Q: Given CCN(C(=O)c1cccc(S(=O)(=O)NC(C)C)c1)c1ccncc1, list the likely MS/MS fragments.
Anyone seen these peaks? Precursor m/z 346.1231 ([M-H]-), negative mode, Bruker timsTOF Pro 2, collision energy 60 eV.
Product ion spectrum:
HIGH: m/z 121.076, 93.047, 63.963
MID: m/z 167.061, 143.064, 142.067, 122.028, 105.997, 94.031, 92.028, 78.035, 64.971
LOW: m/z 169.077, 119.064, 119.061, 92.056
